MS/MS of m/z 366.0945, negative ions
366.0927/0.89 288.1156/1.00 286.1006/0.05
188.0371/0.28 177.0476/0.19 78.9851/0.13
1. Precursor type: [M-H]-
2. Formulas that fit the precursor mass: C13H19F2N3O5S (+1.2 ppm), C16H21N3O3S2 (-1.8 ppm), C8H14F5N7O4 (-2.6 ppm), C8H20ClF2N7O3S (+3.5 ppm), C13H23Cl2N5OS (+4.7 ppm); 58 CHNOPSFCl formulas within 5 ppm
3. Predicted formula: C16H21N3O3S2
4. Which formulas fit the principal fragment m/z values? 288.1156 C15H18N3OS-; 286.1006 C15H16N3OS-; 188.0371 C7H10NO3S-; 177.0476 C9H9N2S-; 78.9851 CH3O2S-
5. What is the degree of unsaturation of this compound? 8
6. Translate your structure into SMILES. Cc1cc(C)c2sc(NC(=O)C3CCCCN3S(C)(=O)=O)nc2c1
7. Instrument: Orbitrap ID-X
8. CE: 20% (normalized)
